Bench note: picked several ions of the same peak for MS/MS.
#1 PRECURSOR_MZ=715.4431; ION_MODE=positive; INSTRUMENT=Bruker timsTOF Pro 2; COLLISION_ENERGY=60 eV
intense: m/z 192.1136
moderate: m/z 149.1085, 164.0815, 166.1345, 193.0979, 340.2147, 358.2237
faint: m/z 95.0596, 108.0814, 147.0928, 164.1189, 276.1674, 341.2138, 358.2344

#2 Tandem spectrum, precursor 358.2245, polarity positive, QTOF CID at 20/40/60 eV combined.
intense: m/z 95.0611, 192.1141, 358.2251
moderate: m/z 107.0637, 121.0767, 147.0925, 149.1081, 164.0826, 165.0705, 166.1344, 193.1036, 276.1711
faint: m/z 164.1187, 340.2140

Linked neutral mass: 357.2179 from 715.4431 as [2M+H]+, 357.2172 from 358.2245 as [M+H]+
Formula	C19H27N5O2
Fragments	from the [2M+H]+ precursor, 358.2237 C19H28N5O2+; 193.0979 C10H13N2O2+; 192.1136 C10H14N3O+; 166.1345 C9H16N3+; 164.0815 C8H10N3O+
Smiles	Cn1cc(C2OCCCC2C(=O)N2CCC(c3ccnn3C)CC2)cn1
Name	1-[(2R,3R)-2-(1-methyl-1H-pyrazol-4-yl)oxane-3-carbonyl]-4-(1-methyl-1H-pyrazol-5-yl)piperidine
